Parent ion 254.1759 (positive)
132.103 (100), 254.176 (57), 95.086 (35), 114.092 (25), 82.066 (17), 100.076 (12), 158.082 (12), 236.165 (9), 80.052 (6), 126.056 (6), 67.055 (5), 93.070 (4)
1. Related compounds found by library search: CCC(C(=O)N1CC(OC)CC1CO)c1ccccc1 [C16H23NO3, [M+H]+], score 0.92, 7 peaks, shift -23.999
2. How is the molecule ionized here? [M+H]+
3. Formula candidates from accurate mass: C14H23NO3 (+3.3 ppm), C12H25F2NS (+4.1 ppm), C8H24N5O2P (+7.4 ppm), C7H20FN7O2 (+9.4 ppm); 8 CHNOPSFCl formulas within 10 ppm
4. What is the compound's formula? C14H23NO3
5. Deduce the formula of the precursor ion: C14H24NO3+
6. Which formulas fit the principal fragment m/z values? 132.103 C6H14NO2+, 114.092 C6H12NO+, 95.086 C7H11+
7. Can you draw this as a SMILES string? COC1CC(CO)N(C(=O)CC2=CCCCC2)C1
8. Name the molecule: 2-(cyclohex-1-en-1-yl)-1-[(2S,4S)-2-(hydroxymethyl)-4-methoxypyrrolidin-1-yl]ethan-1-one
9. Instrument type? Bruker timsTOF Pro 2
10. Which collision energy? stepped 20/40/60 eV
